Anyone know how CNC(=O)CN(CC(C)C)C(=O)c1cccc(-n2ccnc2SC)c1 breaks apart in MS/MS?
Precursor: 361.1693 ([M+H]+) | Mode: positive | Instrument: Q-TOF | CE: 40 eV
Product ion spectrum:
strong (>30%): 189.049 [C10H9N2S+] 217.044 [C11H9N2OS+]
medium (5-30%): 156.069 [C10H8N2+] 174.026 [C9H6N2S+] 203.028 [C10H7N2OS+] 246.070 [C12H12N3OS+] 247.078
weak (<5%): 130.066 172.023 [C10H6NS+] 188.041 [C10H8N2S+] 302.134 [C16H20N3OS+] 361.170 [C18H25N4O2S+]
CCS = 190.6
